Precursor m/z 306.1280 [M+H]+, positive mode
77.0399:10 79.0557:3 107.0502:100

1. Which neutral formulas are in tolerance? C8H19N9S2 (+0.8 ppm), C23H15N (+0.9 ppm), C10H22F2NO5P (+1.2 ppm), C15H19N3O2S (+3.0 ppm), C8H22ClFN5O2P (+7.7 ppm); 41 CHNOPSFCl formulas within 10 ppm
2. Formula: C15H19N3O2S
3. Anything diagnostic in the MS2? 107.0502 = hydroxybenzyl, 77.0399 = phenyl
4. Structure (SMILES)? CCc1nc(CNCc2ccc(OCC(N)=O)cc2)cs1
5. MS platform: Bruker timsTOF Pro 2
6. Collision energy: 60 eV
7. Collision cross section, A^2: 167.1
